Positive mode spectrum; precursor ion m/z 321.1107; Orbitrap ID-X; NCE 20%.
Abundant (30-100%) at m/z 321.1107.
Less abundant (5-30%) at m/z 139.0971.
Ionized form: [M+H]+
Give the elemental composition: C15H17ClN4O2
Putative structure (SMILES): COc1ccc(CC(=O)N2CCn3c(C)nnc3C2)cc1Cl
Identified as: 2-(3-CHLORO-4-METHOXYPHENYL)-1-{3-METHYL-5H,6H,7H,8H-[1,2,4]TRIAZOLO[4,3-A]PYRAZIN-7-YL}ETHAN-1-ONE
